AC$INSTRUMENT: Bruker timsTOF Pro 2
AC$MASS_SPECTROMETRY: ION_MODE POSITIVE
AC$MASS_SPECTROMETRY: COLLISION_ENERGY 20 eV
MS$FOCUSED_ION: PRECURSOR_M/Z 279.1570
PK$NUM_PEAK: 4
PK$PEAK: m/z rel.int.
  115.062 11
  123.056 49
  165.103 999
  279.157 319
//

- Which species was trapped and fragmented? [M+H]+
- Formulas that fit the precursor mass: C12H18N6O2 (+2.2 ppm), C12H26N2OS2 (+3.8 ppm), C17H20F2O (+5.4 ppm); 16 CHNOPSFCl formulas within 10 ppm
- Elemental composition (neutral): C12H18N6O2
- Determine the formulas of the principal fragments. 165.103 C9H13N2O+, 123.056 C6H7N2O+
- Deduced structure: CCCn1nc(C)c(C(=O)Nc2n[nH]c(OC)n2)c1C
